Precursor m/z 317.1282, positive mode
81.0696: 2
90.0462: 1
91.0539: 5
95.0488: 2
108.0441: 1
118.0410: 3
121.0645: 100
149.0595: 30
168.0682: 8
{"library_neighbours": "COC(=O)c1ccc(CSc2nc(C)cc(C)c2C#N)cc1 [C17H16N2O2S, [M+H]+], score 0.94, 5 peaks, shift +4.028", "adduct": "[M+H]+", "formula": "C20H16N2O2", "precursor_ion": "C20H17N2O2+", "fragments": "168.0682 C11H8N2+, 149.0595 C9H9O2+, 121.0645 C8H9O+", "smiles": "CC(=O)Oc1ccc(Cn2cnc3cc4ccccc4cc32)cc1", "instrument": "Orbitrap ID-X", "collision_energy": "NCE 60%"}
